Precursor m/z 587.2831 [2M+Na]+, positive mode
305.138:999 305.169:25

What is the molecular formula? C16H18N4O. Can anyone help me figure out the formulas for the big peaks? 305.138 C16H18N4NaO+. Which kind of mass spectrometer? Bruker timsTOF Pro 2. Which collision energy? 40 eV. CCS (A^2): 242.3.
